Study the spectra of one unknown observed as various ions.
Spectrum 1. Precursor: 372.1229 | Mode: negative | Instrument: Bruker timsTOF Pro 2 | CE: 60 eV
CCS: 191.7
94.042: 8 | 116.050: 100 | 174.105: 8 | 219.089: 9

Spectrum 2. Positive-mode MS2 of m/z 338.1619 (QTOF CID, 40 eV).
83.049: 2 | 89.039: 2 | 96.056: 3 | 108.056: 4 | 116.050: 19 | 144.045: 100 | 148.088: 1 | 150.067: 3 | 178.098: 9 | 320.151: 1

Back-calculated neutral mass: 337.1535 from 372.1229 as [M+Cl]-; 337.1546 from 338.1619 as [M+H]+.
{"formula": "C18H19N5O2", "fragments": "from the [M+H]+ precursor, 178.098 C9H12N3O+, 144.045 C9H6NO+, 116.050 C8H6N+, 108.056 C5H6N3+, 96.056 C4H6N3+", "name": "N-[(3S,4S)-3-[(pyrimidin-4-yl)amino]oxan-4-yl]indolizine-2-carboxamide", "smiles": "O=C(NC1CCOCC1Nc1ccncn1)c1cc2ccccn2c1"}
